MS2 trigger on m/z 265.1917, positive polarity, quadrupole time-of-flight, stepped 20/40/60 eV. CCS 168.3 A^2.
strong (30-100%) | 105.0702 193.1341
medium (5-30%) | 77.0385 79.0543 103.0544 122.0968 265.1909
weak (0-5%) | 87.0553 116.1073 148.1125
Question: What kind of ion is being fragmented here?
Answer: [M+H]+
Question: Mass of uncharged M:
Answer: 264.1838
Question: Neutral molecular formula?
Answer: C15H24N2O2
Question: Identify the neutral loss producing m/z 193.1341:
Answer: C4H8O
Question: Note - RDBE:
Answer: 5
Question: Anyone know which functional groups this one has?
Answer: amide; alcohol; tertiary amine; benzene ring
Question: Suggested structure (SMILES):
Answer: CN(CC(=O)NCc1ccccc1C)C(C)(C)CO
